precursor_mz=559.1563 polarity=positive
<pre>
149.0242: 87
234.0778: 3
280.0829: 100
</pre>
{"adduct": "[2M+H]+", "formula": "C13H13NO6", "fragments": "280.0829 C13H14NO6+; 149.0242 C8H5O3+", "smiles": "O=C(O)C1CN(C(=O)c2cccc3c2OCO3)CCO1", "instrument": "Bruker timsTOF Pro 2", "collision_energy": "20/40/60 eV combined", "ccs": "216.0"}
